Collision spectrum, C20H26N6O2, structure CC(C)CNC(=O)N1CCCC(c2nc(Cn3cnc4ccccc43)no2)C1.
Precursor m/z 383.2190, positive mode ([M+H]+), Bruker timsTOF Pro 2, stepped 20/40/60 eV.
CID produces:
84.081/0.02 [C5H10N+]
104.050/0.04
119.061/0.05 [C7H7N2+]
131.061/0.35 [C8H7N2+]
158.072/0.04
173.083/0.03 [C9H9N4+]
199.062/0.05 [C10H7N4O+]
227.093/0.02 [C12H11N4O+]
284.151/1.00 [C15H18N5O+]
383.219/0.40 [C20H27N6O2+]
CCS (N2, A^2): 189.9
